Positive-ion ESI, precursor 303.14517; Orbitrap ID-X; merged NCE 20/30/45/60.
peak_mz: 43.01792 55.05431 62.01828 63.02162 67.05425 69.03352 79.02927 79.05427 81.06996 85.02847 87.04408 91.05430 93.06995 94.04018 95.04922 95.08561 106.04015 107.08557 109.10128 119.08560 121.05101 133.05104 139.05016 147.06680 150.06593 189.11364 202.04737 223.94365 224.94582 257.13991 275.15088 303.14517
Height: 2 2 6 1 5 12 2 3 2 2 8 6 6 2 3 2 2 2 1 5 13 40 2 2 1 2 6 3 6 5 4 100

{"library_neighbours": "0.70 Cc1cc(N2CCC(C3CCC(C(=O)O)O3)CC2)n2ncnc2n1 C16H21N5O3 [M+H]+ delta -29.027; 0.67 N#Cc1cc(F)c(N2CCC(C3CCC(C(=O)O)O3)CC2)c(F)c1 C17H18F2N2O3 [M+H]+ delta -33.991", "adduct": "[M+H]+", "neutral_mass": "302.1379", "formula": "C15H18N4O3", "smiles": "N#Cc1cncnc1N1CCC(C2CCC(C(=O)O)O2)CC1"}
